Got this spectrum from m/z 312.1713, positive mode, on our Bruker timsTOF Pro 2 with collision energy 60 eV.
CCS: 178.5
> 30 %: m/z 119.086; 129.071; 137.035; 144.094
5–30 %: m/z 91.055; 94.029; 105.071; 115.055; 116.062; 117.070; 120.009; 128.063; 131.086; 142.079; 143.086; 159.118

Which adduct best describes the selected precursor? [M+H]+. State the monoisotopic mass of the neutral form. 311.1634. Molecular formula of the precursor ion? C18H22N3O2+. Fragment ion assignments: 144.094 C11H12+, 137.035 C6H5N2O2+, 131.086 C10H11+, 129.071 C10H9+, 119.086 C9H11+, 105.071 C8H9+, 94.029 C5H4NO+, 91.055 C7H7+. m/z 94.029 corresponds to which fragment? C5H4NO+. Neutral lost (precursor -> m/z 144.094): C7H10N3O2. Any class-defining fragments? 91.055 = benzyl/tropylium. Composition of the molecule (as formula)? C18H21N3O2. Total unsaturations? 10. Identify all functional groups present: amide; benzene ring; pyrrolidine. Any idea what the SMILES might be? c1c(C(N)=O)c[nH]c1C(=O)N1CCCC1c1ccc(C)c(C)c1. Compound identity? 5-[2-(3,4-dimethylphenyl)pyrrolidine-1-carbonyl]-1H-pyrrole-3-carboxamide.
